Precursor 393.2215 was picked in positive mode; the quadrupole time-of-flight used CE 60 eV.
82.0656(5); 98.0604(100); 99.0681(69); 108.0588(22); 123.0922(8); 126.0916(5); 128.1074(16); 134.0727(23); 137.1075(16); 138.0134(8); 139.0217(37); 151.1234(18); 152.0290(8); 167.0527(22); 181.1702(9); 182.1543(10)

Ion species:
[M+H]+
Determine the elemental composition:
C21H32N2O3S
Which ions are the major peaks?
167.0527 C9H11OS+; 139.0217 C7H7OS+; 134.0727 C9H10O+; 99.0681 C5H9NO+; 98.0604 C5H8NO+
Report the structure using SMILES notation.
COc1ccc(SC(C)C(=O)N2CCN(C(=O)C(C)(C)C)CC2(C)C)cc1
